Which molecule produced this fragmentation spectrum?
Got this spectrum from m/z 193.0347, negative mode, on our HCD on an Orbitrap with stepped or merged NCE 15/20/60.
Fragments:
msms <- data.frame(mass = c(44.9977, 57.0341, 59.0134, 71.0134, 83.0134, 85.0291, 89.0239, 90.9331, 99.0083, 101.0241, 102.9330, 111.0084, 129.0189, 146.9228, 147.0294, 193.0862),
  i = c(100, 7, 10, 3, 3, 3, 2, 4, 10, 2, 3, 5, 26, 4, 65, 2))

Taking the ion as [M+HCOO]-, the neutral mass is 193.0347 - 44.9982 = 148.0365 Da.
My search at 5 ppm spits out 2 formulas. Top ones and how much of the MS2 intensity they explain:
C5H8O5 -4.6 ppm, 94%
C6H9FOS +4.6 ppm, 59%
Under C5H8O5, m/z 129.0189 reads as C5H5O4-; under C6H9FOS it has no valid formula.
Top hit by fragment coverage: C5H8O5 [-4.6 ppm, RDBE 2]
Top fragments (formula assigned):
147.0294 C5H7O5-, loss of formic acid from the adduct (CH2O2)
129.0189 C5H5O4-, loss of CH4O3
111.0084 C5H3O3-, loss of CH6O4
99.0083 C4H3O3-, loss of C2H6O4
85.0291 C4H5O2-, loss of C2H4O5
71.0134 C3H3O2-, loss of C3H6O5
59.0134 C2H3O2-, loss of C4H6O5; acetate or sugar cross-ring ion
57.0341 C3H5O-, loss of C3H4O6
44.9977 CHO2-, loss of C5H8O5
Answer: D-Ribono-1,4-lactone; C5H8O5; O=C1OC(CO)C(O)C1O
Caveat: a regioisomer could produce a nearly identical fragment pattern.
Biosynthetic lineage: Carbohydrates > Saccharides
Source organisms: Austrocedrus chilensis
